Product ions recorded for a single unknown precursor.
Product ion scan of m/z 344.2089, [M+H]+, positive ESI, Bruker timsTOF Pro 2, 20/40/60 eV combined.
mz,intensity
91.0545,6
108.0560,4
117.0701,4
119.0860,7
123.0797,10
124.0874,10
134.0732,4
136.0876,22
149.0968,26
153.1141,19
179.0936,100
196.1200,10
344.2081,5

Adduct [M+H]+ -> M = 344.2089 - 1.0073 = 343.2016 Da
Within 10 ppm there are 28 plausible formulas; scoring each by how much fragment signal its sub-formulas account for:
C15H26FN5O3 -1.0 ppm, 100%
C18H25N5O2 +2.3 ppm, 100%
C13H26ClN9 +4.8 ppm, 100%
C13H23F2N9 -8.2 ppm, 100%
C16H24F3N5 +9.4 ppm, 100%
The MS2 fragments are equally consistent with C18H25N5O2 and with C13H26ClN9; C18H25N5O2 is the formula (+2.3 ppm, RDBE 9).
Assigned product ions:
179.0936 C8H11N4O+, loss of C10H15NO
153.1141 C7H13N4+, loss of C11H13NO2
149.0968 C10H13O+, loss of C8H13N5O
136.0876 C7H10N3+, loss of C11H16N2O2
124.0874 C6H10N3+, loss of C12H16N2O2
Cleaved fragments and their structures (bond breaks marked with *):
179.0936 *C(=O)NCCc1nnc2n1CCC2
153.1141 *NCCc1nnc2n1CCC2
149.0968 *C(C)c1cc(C)ccc1OC
136.0876 *CCc1nnc2n1CCC2
What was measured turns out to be COc1ccc(C)cc1C(C)NC(=O)NCCc1nnc2n1CCC2, i.e. C18H25N5O2.
